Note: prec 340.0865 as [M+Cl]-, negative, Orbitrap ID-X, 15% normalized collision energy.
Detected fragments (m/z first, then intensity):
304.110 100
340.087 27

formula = C15H16FN3O3
fragments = 304.110 C15H15FN3O3-
smiles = C1CC(O)(C(N)=O)CCN1C(=O)c1cc2c(F)cccc2[nH]1
